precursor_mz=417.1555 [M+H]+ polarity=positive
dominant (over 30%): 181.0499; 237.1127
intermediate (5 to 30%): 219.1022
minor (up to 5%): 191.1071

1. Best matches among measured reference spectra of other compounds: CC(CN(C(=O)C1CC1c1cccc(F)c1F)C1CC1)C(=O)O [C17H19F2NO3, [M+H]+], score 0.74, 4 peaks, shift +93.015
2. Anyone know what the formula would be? C22H24O8
3. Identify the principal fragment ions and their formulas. 237.1127 C13H17O4+; 219.1022 C13H15O3+; 181.0499 C9H9O4+
4. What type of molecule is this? Azaphilones
5. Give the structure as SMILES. CC=CC1=CC2=C(CO1)C(=O)C(C)(O)C(OC(=O)c1c(O)cc(OC)c(O)c1C)C2
6. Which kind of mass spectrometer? Orbitrap ID-X
7. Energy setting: NCE 15%
